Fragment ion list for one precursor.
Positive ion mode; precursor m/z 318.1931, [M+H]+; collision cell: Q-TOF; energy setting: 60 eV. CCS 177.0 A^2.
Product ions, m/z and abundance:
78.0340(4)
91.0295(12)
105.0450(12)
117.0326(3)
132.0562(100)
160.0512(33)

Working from [M+H]+: M = 318.1931 - 1.0073 = 317.1858 Da.
Accurate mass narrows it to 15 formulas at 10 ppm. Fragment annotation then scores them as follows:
C11H26F3N5S -0.9 ppm, 20%
C13H24FN5O3 -1.6 ppm, 22%
C16H23N5O2 +2.0 ppm, 100%
C11H24ClN9 +4.7 ppm, 22%
C14H22F3N5 +9.8 ppm, 37%
C16H23N5O2 is favoured by the fragmentation data (+2.0 ppm; RDBE 8).
Product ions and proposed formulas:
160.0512 C8H6N3O+, loss of C8H18N2O
132.0562 C7H6N3+, loss of C9H18N2O2
105.0450 C6H5N2+, loss of C10H19N3O2
78.0340 C5H4N+, loss of C11H20N4O2
Proposed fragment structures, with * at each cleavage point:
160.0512 *C(=O)c1cnc2c(c1)ncn2C
132.0562 *c1cnc2c(c1)ncn2C
What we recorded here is 2-(4-{3-methyl-3H-imidazo[4,5-b]pyridine-6-carbonyl}-1,4-diazepan-1-yl)propan-1-ol, with formula C16H23N5O2 and SMILES C1CCN(C(=O)c2cnc3c(c2)ncn3C)CCN1C(C)CO.
Stereochemistry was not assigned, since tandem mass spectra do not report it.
